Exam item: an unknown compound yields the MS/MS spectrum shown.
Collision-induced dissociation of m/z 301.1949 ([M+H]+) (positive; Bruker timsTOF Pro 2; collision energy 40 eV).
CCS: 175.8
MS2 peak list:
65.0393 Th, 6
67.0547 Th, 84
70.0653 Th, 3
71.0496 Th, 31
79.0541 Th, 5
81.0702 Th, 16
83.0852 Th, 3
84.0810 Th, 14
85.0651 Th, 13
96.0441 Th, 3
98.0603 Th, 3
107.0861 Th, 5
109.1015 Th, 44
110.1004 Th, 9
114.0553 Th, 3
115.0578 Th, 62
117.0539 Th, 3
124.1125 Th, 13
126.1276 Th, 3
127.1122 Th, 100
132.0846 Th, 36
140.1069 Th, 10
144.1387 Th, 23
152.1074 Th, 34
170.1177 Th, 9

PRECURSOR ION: C15H29N2O2S+
FRAGMENTS: 152.1074 C9H14NO+, 144.1387 C8H18NO+, 132.0846 C6H14NS+, 127.1122 C8H15O+, 115.0578 C6H11S+, 109.1015 C8H13+, 71.0496 C4H7O+, 67.0547 C5H7+
FORMULA: C15H28N2O2S
NAME: 3-[3-(methylsulfanyl)cyclopentyl]-1-[3-(oxan-2-yl)propyl]urea
SMILES: CSC1CCC(NC(=O)NCCCC2CCCCO2)C1
